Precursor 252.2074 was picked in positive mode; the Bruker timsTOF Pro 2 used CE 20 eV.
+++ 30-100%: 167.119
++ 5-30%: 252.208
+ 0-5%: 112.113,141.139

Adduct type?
[M+H]+
m/z 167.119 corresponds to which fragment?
C9H15N2O+
Chemical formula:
C14H25N3O
Equivalents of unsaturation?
4
Functional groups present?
tertiary amine; urea; pyrrolidine
Identify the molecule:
1-cyclopentyl-3-[(1-cyclopropylpyrrolidin-3-yl)methyl]urea
Please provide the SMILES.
O=C(NCC1CCN(C2CC2)C1)NC1CCCC1
